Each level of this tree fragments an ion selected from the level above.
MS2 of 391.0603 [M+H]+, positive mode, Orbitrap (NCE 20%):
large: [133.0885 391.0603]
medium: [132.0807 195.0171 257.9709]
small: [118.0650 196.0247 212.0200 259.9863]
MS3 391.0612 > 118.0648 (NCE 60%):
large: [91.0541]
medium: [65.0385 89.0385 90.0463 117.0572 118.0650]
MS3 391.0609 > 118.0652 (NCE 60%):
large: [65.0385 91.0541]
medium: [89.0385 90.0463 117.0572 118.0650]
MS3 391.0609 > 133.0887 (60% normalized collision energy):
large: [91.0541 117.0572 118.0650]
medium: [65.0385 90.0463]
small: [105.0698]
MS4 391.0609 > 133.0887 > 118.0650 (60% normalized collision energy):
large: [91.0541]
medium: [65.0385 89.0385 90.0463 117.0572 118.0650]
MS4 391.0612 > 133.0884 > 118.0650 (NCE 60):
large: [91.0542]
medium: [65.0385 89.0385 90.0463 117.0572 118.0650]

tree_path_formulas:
C18H19N2O2S3+ -(C10H11NO2S3)-> C8H8N+
C18H19N2O2S3+ -(C10H11NO2S3)-> C8H8N+
C18H19N2O2S3+ -(C9H8NO2S3)-> C9H11N+ -(CH3)-> C8H8N+
C18H19N2O2S3+ -(C9H8NO2S3)-> C9H11N+ -(CH3)-> C8H8N+
1. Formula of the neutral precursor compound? C18H18N2O2S3
2. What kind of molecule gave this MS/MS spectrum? Organoheterocyclic compounds / Indoles and derivatives
3. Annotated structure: Cc1csc(-c2cc(S(=O)(=O)N3c4ccccc4CC3C)c(C)s2)n1
